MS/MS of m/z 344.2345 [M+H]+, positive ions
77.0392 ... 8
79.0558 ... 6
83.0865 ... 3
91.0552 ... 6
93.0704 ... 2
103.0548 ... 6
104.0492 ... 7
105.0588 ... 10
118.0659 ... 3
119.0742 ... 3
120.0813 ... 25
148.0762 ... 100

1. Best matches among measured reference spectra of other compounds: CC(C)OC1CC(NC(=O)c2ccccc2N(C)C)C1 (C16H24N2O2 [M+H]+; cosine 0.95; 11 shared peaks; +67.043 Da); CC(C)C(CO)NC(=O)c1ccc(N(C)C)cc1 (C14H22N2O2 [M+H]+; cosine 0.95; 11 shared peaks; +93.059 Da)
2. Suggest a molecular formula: C20H29N3O2
3. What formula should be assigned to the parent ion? C20H30N3O2+
4. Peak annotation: 148.0762 C9H10NO+, 120.0813 C8H10N+, 105.0588 C7H7N+, 104.0492 C7H6N+, 77.0392 C6H5+
5. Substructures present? amide; aniline nitrogen; benzene ring; pyrrolidine
6. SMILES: C1CCC(C(=O)N2CCC(NC(=O)c3ccc(N(C)C)cc3)C2)CC1
7. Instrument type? Bruker timsTOF Pro 2
8. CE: 60 eV
9. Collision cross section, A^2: 192.0
